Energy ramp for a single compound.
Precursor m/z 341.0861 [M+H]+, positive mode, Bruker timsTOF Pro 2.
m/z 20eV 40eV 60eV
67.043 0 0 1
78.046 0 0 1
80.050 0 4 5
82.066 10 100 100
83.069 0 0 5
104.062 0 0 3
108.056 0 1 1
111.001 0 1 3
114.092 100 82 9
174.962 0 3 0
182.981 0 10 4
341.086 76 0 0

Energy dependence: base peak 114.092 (C6H12NO+) at low CE -> 82.066 (C5H8N+) at high CE.
Predicted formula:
C15H21BrN2O2
Resolved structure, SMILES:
COC1CC(C(=O)NCc2cc(Br)ccc2C)N(C)C1
Compound:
(2S,4S)-N-[(5-bromo-2-methylphenyl)methyl]-4-methoxy-1-methylpyrrolidine-2-carboxamide
